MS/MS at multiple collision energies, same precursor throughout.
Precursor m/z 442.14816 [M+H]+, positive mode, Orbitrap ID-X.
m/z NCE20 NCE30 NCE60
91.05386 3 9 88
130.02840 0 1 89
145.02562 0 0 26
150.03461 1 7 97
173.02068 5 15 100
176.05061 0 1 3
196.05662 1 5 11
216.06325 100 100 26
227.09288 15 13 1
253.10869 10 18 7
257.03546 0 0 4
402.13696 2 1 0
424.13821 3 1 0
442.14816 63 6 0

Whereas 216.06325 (C10H9F3NO+) is the most intense fragment under gentle conditions, 173.02068 (C8H4F3O+) prevails under harsh ones.
Fragments: 253.10869 C14H13N4O+, 227.09288 C12H11N4O+, 216.06325 C10H9F3NO+, 196.05662 C10H8F2NO+, 173.02068 C8H4F3O+, 150.03461 C8H5FNO+, 145.02562 C7H4F3+, 130.02840 C8H4NO+
Formula: C22H18F3N5O2
Smiles: O=C(NCCn1ncc2c(=O)n(Cc3ccccc3)cnc21)c1ccccc1C(F)(F)F
